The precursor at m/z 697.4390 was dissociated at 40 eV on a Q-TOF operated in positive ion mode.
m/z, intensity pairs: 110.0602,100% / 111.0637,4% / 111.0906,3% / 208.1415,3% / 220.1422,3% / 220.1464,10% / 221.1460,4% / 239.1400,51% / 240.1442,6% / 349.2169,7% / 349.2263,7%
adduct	[2M+H]+
neutral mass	348.2161
formula	C18H28N4O3
rdbe	7
smiles	Cc1nn(C)c(C)c1C1C(CNC(=O)COCC2CC2)CC(=O)N1C
